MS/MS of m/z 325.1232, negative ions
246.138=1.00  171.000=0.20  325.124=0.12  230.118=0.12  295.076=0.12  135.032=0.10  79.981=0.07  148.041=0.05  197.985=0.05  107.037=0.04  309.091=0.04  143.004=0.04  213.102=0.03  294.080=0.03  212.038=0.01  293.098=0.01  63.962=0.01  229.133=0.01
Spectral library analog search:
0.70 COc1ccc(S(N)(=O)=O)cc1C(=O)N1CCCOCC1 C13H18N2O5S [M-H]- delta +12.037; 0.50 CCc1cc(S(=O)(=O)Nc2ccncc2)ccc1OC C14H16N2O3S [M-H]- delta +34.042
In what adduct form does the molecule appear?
[M-H]-
Formula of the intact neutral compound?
C15H22N2O4S
What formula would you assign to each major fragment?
295.076 C13H15N2O4S-, 230.118 C14H16NO2-, 171.000 C6H5NO3S-
From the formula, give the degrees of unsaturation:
6
Predicted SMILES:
COc1ccc(S(N)(=O)=O)cc1C(=O)N1CC(C)CC(C)C1
Can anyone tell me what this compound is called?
3-(3,5-dimethylpiperidine-1-carbonyl)-4-methoxybenzene-1-sulfonamide
Instrument:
Bruker timsTOF Pro 2
Energy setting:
40 eV
Collision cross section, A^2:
181.9
